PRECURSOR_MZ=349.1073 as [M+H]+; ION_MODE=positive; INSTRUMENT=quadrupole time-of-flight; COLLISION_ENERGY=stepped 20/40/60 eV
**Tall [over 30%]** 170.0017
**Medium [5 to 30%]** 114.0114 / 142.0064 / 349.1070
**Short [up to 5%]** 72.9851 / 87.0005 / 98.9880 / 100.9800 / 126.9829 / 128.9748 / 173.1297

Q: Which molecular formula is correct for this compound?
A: C16H17ClN4O3
Q: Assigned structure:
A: COc1ncc(C(=O)N2CCC(c3nc(C4CC4)no3)C2)cc1Cl
